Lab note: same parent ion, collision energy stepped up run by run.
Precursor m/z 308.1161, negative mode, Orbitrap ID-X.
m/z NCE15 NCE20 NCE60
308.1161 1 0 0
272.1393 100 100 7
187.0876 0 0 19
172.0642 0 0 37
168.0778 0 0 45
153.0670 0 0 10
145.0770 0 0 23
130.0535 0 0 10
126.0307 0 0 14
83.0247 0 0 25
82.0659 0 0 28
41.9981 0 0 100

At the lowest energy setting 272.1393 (C15H18N3O2-) is the base peak; at the highest, 41.9981 (CNO-) is.
What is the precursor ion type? [M+Cl]-. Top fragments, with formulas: 272.1393 C15H18N3O2-; 168.0778 C7H10N3O2-; 153.0670 C7H9N2O2-; 126.0307 C4H4N3O2-; 83.0247 C3H3N2O-; 41.9981 CNO-. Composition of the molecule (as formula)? C15H19N3O2. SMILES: CC(Nc1cc(=O)n(C(C)C)c(=O)[nH]1)c1ccccc1. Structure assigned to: Mavacamten.
